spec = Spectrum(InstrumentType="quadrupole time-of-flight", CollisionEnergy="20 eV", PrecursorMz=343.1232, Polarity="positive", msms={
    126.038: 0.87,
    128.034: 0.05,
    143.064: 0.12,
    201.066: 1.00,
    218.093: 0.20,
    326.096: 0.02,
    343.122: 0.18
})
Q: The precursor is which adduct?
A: [M+H]+
Q: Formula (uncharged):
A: C17H18N4O2S
Q: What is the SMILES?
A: COc1ccc(-c2n[nH]cc2C(=O)NC(C)c2csc(C)n2)cc1
Q: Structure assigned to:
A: 3-(4-methoxyphenyl)-N-[1-(2-methyl-1,3-thiazol-4-yl)ethyl]-1H-pyrazole-4-carboxamide
